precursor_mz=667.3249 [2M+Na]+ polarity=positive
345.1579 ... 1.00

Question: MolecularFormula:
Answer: C20H22N2O2
Question: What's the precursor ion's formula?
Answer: C40H44N4NaO4+
Question: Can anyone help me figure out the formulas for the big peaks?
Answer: 345.1579 C20H22N2NaO2+
Question: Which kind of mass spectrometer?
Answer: Bruker timsTOF Pro 2
Question: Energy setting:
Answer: 40 eV
Question: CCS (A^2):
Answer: 257.7
